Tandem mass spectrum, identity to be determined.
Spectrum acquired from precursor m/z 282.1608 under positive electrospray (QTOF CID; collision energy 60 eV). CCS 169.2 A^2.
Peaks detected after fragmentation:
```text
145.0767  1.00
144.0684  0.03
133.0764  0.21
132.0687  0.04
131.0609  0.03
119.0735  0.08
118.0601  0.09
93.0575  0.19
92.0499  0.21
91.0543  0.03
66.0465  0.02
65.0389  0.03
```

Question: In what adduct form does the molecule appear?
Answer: [M+H]+
Question: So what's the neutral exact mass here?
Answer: 281.1528
Question: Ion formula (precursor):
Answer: C17H20N3O+
Question: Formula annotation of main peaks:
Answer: 145.0767 C9H9N2+; 133.0764 C8H9N2+; 92.0499 C6H6N+
Question: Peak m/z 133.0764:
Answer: C8H9N2+
Question: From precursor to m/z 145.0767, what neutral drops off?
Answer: C8H11NO
Question: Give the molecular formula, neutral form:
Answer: C17H19N3O
Question: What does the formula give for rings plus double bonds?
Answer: 10
Question: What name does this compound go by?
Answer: 2-{4-[({7-methylimidazo[1,2-a]pyridin-3-yl}methyl)amino]phenyl}ethan-1-ol
Question: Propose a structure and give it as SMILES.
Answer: Cc1ccn2c(CNc3ccc(CCO)cc3)cnc2c1
